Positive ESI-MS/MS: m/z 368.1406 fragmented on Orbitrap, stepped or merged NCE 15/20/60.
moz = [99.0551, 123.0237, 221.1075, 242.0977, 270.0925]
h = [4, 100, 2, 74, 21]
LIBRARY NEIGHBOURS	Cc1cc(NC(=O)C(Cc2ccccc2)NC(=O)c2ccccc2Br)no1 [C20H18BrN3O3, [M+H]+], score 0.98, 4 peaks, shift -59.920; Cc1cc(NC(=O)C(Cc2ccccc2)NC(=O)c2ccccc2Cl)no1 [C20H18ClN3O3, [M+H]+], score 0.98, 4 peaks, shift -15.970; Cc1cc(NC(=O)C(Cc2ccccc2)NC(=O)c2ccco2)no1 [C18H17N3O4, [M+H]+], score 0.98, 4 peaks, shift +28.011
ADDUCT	[M+H]+
NEUTRAL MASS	367.1332
CANDIDATE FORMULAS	C20H18FN3O3 (+0.3 ppm), C21H22NO3P (-1.1 ppm), C12H22FN5O5S (+2.1 ppm), C14H19FN7O2P (+3.1 ppm), C15H22ClN7S (-3.5 ppm); 43 CHNOPSFCl formulas within 5 ppm
FORMULA	C20H18FN3O3
FRAGMENTS	270.0925 C16H13FNO2+; 242.0977 C15H13FNO+; 123.0237 C7H4FO+; 99.0551 C4H7N2O+
RDBE	13
SMILES	Cc1cc(NC(=O)C(Cc2ccccc2)NC(=O)c2ccccc2F)no1
